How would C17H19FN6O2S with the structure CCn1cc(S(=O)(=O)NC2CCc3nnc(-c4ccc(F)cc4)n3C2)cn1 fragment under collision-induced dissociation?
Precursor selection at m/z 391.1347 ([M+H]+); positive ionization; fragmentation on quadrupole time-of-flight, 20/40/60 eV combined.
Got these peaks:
strong (>30%): 159.0230 216.0938 [C12H11FN3+] 391.1354 [C17H20FN6O2S+]
medium (5-30%): 122.0404 177.0704 190.0782 [C10H9FN3+] 202.0783 [C11H9FN3+] 204.0932 [C11H11FN3+]
weak (<5%): 78.0339 [C5H4N+] 95.0604 [C5H7N2+] 111.0557 130.9914 [C3H3N2O2S+] 161.0194 214.0779 [C12H9FN3+] 295.0659 [C12H12FN4O2S+]
Ion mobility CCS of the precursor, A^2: 190.6
